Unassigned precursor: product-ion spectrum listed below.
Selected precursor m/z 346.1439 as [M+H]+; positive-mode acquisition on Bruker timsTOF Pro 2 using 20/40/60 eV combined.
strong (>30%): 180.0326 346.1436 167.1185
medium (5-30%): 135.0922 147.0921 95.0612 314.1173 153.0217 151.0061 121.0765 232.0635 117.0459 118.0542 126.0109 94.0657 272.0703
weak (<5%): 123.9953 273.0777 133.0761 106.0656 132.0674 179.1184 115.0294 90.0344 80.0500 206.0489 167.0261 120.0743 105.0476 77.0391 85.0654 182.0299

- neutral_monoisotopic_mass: 345.1356
- Assign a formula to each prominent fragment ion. 180.0326 C8H7ClN3+; 167.1185 C9H15N2O+; 135.0922 C8H11N2+
- Which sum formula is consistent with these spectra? C17H20ClN5O
- Rings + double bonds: 10
- Annotation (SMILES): COCC1CN(c2ncc(Cl)c(C)c2C#N)CC1c1cnn(C)c1
